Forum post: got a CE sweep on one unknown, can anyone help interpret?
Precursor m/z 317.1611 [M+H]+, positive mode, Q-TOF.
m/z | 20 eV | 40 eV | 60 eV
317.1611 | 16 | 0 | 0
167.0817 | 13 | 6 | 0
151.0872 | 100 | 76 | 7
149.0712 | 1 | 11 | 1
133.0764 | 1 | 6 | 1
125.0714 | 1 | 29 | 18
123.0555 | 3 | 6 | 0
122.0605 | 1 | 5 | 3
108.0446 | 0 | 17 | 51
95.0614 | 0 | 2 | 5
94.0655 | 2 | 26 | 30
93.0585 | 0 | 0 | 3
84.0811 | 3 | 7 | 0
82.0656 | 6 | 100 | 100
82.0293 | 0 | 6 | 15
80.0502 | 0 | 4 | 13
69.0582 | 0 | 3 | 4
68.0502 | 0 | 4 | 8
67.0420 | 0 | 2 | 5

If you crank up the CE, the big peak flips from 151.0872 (C8H11N2O+) to 82.0656 (C5H8N+).
Elemental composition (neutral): C16H20N4O3
Resolved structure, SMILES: CC(=O)NCc1cc(OC2CCN(Cc3ccon3)C2)ccn1
